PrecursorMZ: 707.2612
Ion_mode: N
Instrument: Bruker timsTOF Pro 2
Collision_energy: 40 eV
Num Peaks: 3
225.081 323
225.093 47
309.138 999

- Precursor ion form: [2M-H]-
- Neutral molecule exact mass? 354.1346
- Identify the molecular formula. C17H23ClN2O4
- Can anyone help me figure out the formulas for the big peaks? 309.138 C16H22ClN2O2-; 225.081 C11H14ClN2O-
- What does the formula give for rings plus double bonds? 7
- Canonical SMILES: CCN(CC(=O)NCc1ccc(Cl)cc1)C(=O)C(C(=O)O)C(C)C
